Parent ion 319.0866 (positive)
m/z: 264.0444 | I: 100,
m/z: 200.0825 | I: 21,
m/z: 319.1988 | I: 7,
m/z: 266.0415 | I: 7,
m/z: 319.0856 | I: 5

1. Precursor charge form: [M+H]+
2. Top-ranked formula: C14H14N4O3S
3. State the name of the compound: 2-(1-methyl-1H-imidazole-4-sulfonamido)-N-(prop-2-yn-1-yl)benzamide
4. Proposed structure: C#CCNC(=O)c1ccccc1NS(=O)(=O)c1cn(C)cn1
5. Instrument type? Bruker timsTOF Pro 2
6. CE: 20 eV
7. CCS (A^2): 171.7
